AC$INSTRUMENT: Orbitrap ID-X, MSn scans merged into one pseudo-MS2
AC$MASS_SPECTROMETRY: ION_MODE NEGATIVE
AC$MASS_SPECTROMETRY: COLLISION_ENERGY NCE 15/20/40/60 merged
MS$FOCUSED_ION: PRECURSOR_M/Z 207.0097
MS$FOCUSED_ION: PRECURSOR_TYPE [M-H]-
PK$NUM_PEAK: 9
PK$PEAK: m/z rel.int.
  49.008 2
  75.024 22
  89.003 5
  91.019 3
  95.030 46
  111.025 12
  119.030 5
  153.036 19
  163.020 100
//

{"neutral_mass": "208.0172", "fragments": "163.020 C9H4FO2-, 119.030 C8H4F-", "formula": "C10H5FO4", "rdbe": "8", "smiles": "O=C(O)c1cc(=O)c2ccc(F)cc2o1"}
